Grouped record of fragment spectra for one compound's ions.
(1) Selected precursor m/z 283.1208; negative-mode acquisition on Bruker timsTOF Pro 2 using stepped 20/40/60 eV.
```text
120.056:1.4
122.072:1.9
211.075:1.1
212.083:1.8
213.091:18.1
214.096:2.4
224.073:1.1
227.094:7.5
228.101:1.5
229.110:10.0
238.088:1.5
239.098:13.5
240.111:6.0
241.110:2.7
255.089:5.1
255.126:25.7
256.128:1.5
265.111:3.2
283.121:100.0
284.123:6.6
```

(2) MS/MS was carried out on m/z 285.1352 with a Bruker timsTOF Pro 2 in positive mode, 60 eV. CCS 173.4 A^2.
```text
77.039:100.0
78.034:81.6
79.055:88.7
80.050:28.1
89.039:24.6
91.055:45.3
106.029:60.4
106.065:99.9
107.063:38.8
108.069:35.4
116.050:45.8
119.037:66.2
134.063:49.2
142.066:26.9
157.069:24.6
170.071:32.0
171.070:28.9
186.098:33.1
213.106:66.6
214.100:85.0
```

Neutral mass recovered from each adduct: 284.1281 from 283.1208 as [M-H]-; 284.1279 from 285.1352 as [M+H]+.
Q: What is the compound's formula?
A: C15H16N4O2
Q: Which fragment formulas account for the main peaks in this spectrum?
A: from the [M+H]+ precursor, 214.100 C12H12N3O+; 106.065 C7H8N+; 106.029 C6H4NO+; 78.034 C5H4N+; 77.039 C6H5+
Q: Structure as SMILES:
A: c1c(Nc2cc(CC)ncn2)ccc2c1NC(=O)C(C)O2
Q: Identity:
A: 6-[(6-ethylpyrimidin-4-yl)amino]-2-methyl-3,4-dihydro-2H-1,4-benzoxazin-3-one
